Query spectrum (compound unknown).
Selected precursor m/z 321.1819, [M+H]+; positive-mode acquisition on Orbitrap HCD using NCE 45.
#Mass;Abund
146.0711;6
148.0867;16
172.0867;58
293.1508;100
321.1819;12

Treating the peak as [M+H]+ leaves a neutral of 321.1819 - 1.0073 = 320.1746 Da.
Exam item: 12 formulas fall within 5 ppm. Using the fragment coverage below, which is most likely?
C10H21F5N6 -0.5 ppm, 56%
C18H20N6 -1.0 ppm, 100%
C20H23F3 -1.8 ppm, 56%
C15H29O5P -2.0 ppm, 56%
C16H29ClO4 -2.5 ppm, 56%
Peak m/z 172.0867 is consistent with C10H10N3+, a subformula of C18H20N6 but not of C20H23F3.
Result: C18H20N6 explains the most MS/MS signal at -1.0 ppm, RDBE 12.
Annotated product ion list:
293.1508 C16H17N6+, loss of ethylene (C2H4)
172.0867 C10H10N3+, loss of C8H11N3
148.0867 C8H10N3+, loss of C10H11N3
146.0711 C8H8N3+, loss of C10H13N3
Spectrum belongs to 6-[4-(6-Cyclobutylpyrimidin-4-yl)piperazin-1-yl]pyridine-2-carbonitrile (C18H20N6); structure given as N#Cc1cccc(N2CCN(c3cc(C4CCC4)ncn3)CC2)n1.
